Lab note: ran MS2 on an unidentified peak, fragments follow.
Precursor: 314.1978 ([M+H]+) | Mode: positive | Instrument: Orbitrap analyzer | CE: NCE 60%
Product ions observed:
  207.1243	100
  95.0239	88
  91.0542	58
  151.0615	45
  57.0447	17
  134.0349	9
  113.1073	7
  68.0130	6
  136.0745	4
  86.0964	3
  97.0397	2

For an [M+H]+ ion, the uncharged species has mass 314.1978 - 1.0073 = 313.1905 Da.
Neutral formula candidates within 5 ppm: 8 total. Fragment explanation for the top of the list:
C9H25ClFN9 -0.1 ppm, 39%
C17H23N5O +0.8 ppm, 100%
C17H31NS2 +2.3 ppm, 18%
C14H24FN5O2 -2.8 ppm, 97%
C15H28N3O2P -4.4 ppm, 53%
Formula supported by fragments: C17H23N5O, +0.8 ppm, RDBE 9.
Fragment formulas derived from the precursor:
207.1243 C10H15N4O+, loss of C7H9N
151.0615 C6H7N4O+, loss of C11H17N
136.0745 C6H8N4+, loss of C11H16NO
134.0349 C6H4N3O+, loss of C11H20N2
91.0542 C7H7+, loss of C10H17N5O; benzyl/tropylium
86.0964 C5H12N+, loss of C12H12N4O
Parts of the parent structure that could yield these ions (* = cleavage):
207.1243 *C(=O)c1cnc(N(C)CCCC)nc1N
136.0745 *CN(C)c1ncc(*)c(N)n1
91.0542 *Cc1ccccc1
86.0964 *N(C)CCCC
Answer: 4-AMINO-N-BENZYL-2-[BUTYL(METHYL)AMINO]PYRIMIDINE-5-CARBOXAMIDE; C17H23N5O; CCCCN(C)c1ncc(C(=O)NCc2ccccc2)c(N)n1
